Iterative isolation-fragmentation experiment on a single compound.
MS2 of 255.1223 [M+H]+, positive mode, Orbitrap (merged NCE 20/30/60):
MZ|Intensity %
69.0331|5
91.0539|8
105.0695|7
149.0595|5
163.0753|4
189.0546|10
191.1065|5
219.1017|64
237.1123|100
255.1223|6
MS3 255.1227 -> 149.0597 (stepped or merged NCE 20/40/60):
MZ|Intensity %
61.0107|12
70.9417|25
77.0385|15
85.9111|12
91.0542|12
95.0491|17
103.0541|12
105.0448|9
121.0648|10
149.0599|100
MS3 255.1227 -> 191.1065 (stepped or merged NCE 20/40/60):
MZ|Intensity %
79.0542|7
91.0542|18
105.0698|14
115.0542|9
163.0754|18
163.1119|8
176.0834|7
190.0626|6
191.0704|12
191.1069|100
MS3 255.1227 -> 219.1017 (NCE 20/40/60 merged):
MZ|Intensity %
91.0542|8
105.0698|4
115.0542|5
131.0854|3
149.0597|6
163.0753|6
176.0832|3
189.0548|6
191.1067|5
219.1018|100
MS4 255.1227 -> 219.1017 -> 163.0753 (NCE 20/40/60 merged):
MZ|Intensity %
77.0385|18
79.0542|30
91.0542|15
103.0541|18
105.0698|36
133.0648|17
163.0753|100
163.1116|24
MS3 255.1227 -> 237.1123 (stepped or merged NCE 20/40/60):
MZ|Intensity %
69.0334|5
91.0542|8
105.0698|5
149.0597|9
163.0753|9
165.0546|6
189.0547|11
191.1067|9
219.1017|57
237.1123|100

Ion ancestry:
C13H19O5+ -(C4H10O3)-> C9H9O2+
C13H19O5+ -(CH4O3)-> C12H15O2+
C13H19O5+ -(H4O2)-> C13H15O3+ -(C3H4O)-> C10H11O2+
C13H19O5+ -(H2O)-> C13H17O4+
Q: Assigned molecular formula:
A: C13H18O5
Q: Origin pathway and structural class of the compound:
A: Polyketides / Phloroglucinols
Q: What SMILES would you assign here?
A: CCCC(=O)c1c(OC)cc(O)c(CCO)c1O
Q: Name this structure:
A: Phomalone
